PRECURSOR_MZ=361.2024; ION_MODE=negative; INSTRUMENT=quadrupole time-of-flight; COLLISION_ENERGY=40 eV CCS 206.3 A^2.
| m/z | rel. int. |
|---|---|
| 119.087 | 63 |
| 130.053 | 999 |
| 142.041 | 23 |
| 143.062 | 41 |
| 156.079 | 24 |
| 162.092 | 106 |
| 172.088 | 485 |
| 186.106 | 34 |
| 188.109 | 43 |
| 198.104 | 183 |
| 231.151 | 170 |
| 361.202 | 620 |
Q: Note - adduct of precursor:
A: [M-H]-
Q: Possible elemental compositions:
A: C15H23FN10 (+1.5 ppm), C12H24F2N10O (-1.6 ppm), C22H26N4O (-2.7 ppm), C19H29F3O3 (+7.7 ppm), C21H31ClN2O (-7.8 ppm); 37 CHNOPSFCl formulas within 10 ppm
Q: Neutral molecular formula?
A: C22H26N4O
Q: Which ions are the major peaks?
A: 231.151 C14H19N2O-; 198.104 C12H12N3-; 172.088 C10H10N3-; 162.092 C10H12NO-; 130.053 C8H6N2-
Q: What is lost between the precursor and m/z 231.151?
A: C8H6N2
Q: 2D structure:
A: Cc1cc(C)c(C(=O)N2CCN(Cc3nc4ccccc4[nH]3)CC2)c(C)c1
